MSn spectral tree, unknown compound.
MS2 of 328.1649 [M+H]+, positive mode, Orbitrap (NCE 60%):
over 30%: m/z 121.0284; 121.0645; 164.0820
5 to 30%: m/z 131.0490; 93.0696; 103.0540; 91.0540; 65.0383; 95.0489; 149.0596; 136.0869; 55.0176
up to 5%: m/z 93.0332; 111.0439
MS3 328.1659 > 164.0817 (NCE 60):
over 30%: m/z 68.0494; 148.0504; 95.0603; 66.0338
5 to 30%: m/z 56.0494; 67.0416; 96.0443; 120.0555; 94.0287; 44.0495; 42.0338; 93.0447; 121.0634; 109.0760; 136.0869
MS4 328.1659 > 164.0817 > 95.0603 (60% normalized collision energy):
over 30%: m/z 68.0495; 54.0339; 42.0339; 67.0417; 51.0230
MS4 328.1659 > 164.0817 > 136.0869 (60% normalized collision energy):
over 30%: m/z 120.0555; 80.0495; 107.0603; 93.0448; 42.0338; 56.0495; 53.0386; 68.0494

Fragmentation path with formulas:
C18H22N3O3+ -(C10H12O2)-> C8H10N3O+ -(C3H3NO)-> C5H7N2+
C18H22N3O3+ -(C10H12O2)-> C8H10N3O+ -(CO)-> C7H10N3+
1. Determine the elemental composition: C18H21N3O3
2. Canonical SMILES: CCOc1ccccc1C(=O)N1CCN(C)c2nc(OC)ccc21
